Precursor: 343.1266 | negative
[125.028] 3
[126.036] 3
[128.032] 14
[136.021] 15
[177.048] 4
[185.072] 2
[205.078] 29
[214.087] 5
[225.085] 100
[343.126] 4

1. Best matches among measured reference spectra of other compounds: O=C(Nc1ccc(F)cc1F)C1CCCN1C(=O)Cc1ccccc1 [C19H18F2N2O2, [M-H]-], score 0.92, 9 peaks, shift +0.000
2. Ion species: [M-H]-
3. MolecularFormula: C19H18F2N2O2
4. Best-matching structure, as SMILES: O=C(Nc1cc(F)ccc1F)C1CCCN1C(=O)Cc1ccccc1
5. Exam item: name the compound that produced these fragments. N-(2,5-difluorophenyl)-1-(2-phenylacetyl)pyrrolidine-2-carboxamide
6. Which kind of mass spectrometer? Bruker timsTOF Pro 2
7. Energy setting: stepped 20/40/60 eV
8. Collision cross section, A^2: 180.8
